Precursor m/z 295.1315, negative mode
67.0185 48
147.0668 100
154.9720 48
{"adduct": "[M-H]-", "formula": "C15H16N6O", "fragments": "67.0185 C4H3O-", "rdbe": "11", "groups": "amide, pyridine, imidazole, pyrazole", "smiles": "Cc1[nH]nc2ncc(NC(=O)C3CCn4cncc4C3)cc12", "instrument": "Orbitrap ID-X", "collision_energy": "NCE 60"}
